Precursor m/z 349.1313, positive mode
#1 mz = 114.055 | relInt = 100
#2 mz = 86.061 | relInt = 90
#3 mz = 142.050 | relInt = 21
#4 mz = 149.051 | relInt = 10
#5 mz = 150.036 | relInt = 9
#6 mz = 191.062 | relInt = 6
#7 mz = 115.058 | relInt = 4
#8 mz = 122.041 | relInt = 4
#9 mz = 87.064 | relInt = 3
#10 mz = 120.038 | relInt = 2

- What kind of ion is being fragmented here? [M+H]+
- Monoisotopic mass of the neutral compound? 348.1234
- Formula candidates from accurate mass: C16H17FN4O4 (+1.8 ppm), C14H19F3N4OS (+2.5 ppm), C18H21ClF4 (-8.0 ppm), C13H18F6N2O2 (-9.3 ppm); 87 CHNOPSFCl formulas within 10 ppm
- What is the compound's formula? C16H17FN4O4
- Fragment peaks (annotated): 142.050 C6H8NO3+, 114.055 C5H8NO2+, 86.061 C4H8NO+
- In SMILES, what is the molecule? Cc1nc(C(NC(=O)CN2CCOCC2=O)c2ccccc2F)no1
- MS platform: Bruker timsTOF Pro 2
- Collision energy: 40 eV
- Collision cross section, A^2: 175.2
